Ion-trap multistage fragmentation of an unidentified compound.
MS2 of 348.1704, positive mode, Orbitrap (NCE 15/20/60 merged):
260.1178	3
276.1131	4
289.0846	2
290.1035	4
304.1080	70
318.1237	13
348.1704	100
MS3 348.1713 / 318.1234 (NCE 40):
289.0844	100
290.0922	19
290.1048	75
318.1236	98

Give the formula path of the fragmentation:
C21H22N3O2+, minus C2H6 gives C19H16N3O2+
{"adduct": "[M+H]+", "formula": "C21H21N3O2", "smiles": "CCN(CC)c1ccc2cc(-c3nc4ccccc4n3C)c(=O)oc2c1", "name": "Coumarin 30"}
